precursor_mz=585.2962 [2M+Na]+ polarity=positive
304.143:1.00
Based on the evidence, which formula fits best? C14H20FN3O2. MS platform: Bruker timsTOF Pro 2. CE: 20 eV. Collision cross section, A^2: 236.7.
